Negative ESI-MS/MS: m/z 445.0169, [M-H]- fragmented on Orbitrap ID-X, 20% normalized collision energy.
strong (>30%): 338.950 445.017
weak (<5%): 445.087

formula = C18H15IN4O2
groups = methoxy; benzene ring; pyridine; imidazole
smiles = n1(C(C)c2ccccn2)c(=O)[nH]c2cnc3cc(I)c(OC)cc3c21
name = (R)-7-iodo-8-methoxy-1-(1-(pyridin-2-yl)ethyl)-1H-imidazo[4,5-c]quinolin-2(3H)-one
